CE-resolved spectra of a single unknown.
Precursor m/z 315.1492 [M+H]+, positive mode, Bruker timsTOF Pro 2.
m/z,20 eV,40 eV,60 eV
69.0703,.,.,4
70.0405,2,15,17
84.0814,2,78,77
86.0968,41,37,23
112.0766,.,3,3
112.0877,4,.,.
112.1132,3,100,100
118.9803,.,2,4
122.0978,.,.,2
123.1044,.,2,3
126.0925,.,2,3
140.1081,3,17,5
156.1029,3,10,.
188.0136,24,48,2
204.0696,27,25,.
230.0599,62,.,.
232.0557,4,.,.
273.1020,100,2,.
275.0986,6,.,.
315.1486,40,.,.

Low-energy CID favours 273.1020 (C10H17N4O3S+), whereas high-energy CID favours 112.1132 (C7H14N+).
Q: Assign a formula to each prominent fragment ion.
273.1020 C10H17N4O3S+, 230.0599 C8H12N3O3S+, 204.0696 C8H14NO3S+, 140.1081 C8H14NO+, 112.1132 C7H14N+, 86.0968 C5H12N+, 84.0814 C5H10N+, 70.0405 C2H4N3+
Formula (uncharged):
C13H22N4O3S
Molecular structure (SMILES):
CC(C)n1cnnc1S(=O)(=O)C(C)C(=O)N1CCCCC1
